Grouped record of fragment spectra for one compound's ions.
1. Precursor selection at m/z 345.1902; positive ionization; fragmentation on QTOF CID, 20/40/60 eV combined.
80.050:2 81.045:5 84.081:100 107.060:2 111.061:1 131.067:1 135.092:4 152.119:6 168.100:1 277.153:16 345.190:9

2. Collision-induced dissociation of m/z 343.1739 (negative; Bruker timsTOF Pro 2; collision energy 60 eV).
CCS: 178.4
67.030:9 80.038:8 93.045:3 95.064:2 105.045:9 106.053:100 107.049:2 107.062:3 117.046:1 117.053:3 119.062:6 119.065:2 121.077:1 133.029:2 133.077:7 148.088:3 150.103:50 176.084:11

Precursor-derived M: 344.1829 from 345.1902 as [M+H]+, 344.1812 from 343.1739 as [M-H]-.
Provide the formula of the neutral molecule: C16H23F3N4O. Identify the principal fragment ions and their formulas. from the [M+H]+ precursor, 277.153 C13H20F3N2O+; 135.092 C8H11N2+; 84.081 C5H10N+; 81.045 C4H5N2+. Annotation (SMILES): [nH]1cc(C2CCCCN2C(=O)NC2CCC(C(F)(F)F)CC2)cn1.
